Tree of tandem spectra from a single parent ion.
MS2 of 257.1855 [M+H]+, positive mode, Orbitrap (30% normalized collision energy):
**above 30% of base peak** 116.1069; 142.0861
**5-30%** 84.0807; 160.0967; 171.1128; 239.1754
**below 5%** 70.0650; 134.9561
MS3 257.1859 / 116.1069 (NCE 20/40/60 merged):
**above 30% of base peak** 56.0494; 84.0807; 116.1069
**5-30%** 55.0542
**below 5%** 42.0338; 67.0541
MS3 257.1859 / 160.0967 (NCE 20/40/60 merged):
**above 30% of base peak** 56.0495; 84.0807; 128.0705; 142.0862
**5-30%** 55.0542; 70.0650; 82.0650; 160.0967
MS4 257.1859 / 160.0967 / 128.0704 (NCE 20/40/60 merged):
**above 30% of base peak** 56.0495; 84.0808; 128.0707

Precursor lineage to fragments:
C13H25N2O3+, minus C7H11NO2 gives C6H14NO+
- What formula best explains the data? C13H24N2O3
- Compound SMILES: C1CCC1(O)CCNC(=O)N1CCCC(OC)C1
